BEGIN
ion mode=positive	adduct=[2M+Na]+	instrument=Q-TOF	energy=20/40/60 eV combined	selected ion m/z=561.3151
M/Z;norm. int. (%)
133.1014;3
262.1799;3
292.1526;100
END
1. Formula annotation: C14H23NO4
2. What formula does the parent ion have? C28H46N2NaO8+
3. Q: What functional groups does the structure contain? carboxylic acid, amide
4. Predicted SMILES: C1CC1COCC(=O)N1CCCC(CC(=O)O)CC1
